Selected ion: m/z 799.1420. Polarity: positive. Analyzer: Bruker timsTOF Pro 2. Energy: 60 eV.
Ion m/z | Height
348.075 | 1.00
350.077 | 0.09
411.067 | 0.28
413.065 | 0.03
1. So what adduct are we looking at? [2M+Na]+
2. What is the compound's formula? C18H17ClN4O2S
